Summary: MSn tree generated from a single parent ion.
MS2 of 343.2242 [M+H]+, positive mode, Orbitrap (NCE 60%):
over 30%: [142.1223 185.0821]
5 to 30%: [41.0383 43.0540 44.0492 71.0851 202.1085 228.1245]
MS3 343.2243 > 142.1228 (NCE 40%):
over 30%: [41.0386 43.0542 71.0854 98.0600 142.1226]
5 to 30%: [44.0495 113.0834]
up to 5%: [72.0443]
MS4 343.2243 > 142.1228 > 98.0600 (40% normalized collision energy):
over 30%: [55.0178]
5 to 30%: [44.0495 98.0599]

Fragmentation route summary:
C18H27N6O+ -(C10H11N5)-> C8H16NO+ -(C3H8)-> C5H8NO+
Question: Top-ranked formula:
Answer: C18H26N6O
Question: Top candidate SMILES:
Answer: CCC(CC)C(=O)NCCNc1ccc(Nc2cccc(C)n2)nn1
